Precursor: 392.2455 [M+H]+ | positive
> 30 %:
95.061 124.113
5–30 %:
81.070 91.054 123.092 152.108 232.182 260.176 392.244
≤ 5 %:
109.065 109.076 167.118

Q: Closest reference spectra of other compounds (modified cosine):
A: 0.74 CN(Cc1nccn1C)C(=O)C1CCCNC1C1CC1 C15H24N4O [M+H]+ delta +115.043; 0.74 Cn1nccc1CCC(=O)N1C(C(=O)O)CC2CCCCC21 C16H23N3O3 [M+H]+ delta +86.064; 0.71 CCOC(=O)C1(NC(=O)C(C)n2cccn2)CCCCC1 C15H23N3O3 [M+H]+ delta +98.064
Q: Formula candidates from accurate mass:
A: C15H31ClFN9 (+1.9 ppm), C23H29N5O (+2.6 ppm), C17H33F4NO4 (+9.3 ppm); 33 CHNOPSFCl formulas within 10 ppm
Q: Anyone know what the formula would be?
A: C23H29N5O
Q: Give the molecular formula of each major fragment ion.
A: 232.182 C14H22N3+; 124.113 C8H14N+; 123.092 C7H11N2+; 109.076 C6H9N2+; 95.061 C5H7N2+; 91.054 C7H7+; 81.070 C6H9+
Q: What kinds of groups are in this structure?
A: tertiary amine, benzene ring, pyrrolidine, pyrazole
Q: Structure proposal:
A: Cn1cc(CCCN2CC3CCCC3(c3nc(Cc4ccccc4)no3)C2)cn1
Q: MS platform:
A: Bruker timsTOF Pro 2
Q: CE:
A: 40 eV
Q: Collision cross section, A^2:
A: 191.1
